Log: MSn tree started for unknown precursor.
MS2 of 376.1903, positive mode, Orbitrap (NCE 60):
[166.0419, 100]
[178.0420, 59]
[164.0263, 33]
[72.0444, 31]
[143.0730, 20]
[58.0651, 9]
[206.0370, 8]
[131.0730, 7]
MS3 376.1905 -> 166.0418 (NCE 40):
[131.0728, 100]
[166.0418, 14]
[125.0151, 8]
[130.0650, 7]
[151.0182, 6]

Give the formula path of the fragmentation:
C19H27ClN5O+ -(C10H18N4O)-> C9H9ClN+
Question: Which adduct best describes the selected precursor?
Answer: [M+H]+
Question: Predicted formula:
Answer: C19H26ClN5O
Question: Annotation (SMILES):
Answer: CC(C)Cn1ncnc1CN1CC(CC(=O)N(C)C)c2cc(Cl)ccc21
